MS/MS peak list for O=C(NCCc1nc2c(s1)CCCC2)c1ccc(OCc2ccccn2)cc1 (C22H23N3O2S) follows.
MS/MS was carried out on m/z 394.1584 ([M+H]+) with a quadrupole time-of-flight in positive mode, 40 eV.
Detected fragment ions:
m=92.0503;h=47|m=156.0814;h=8|m=166.0689;h=82|m=184.0761;h=15|m=212.0711;h=100.
Collision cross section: 205.9
